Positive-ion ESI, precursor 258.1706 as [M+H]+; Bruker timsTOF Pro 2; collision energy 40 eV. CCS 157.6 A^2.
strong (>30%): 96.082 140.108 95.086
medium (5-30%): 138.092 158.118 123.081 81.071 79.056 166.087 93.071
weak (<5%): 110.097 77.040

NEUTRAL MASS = 257.1627
PRECURSOR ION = C13H24NO4+
FRAGMENTS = 158.118 C8H16NO2+; 140.108 C8H14NO+; 138.092 C8H12NO+; 96.082 C6H10N+; 95.086 C7H11+
FORMULA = C13H23NO4
RDBE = 3
GROUPS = carboxylic acid; amide; methoxy; piperidine
SMILES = COC(C)CC(=O)N1CCCC(CCC(=O)O)C1
